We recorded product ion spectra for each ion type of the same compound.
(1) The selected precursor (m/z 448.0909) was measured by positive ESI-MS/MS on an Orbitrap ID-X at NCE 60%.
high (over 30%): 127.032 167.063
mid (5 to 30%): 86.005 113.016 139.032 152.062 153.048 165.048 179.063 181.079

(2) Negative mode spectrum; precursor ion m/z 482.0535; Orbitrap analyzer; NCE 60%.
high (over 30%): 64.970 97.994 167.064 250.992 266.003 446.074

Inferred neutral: 447.0836 from 448.0909 as [M+H]+, 447.0841 from 482.0535 as [M+Cl]-
Q: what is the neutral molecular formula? C21H22ClN3O2S2. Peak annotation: from the [M+Cl]- precursor, 64.970 HO2S-. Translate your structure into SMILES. O=S(=O)(NCC1CCCN(c2nccs2)C1)c1cccc(-c2ccc(Cl)cc2)c1.
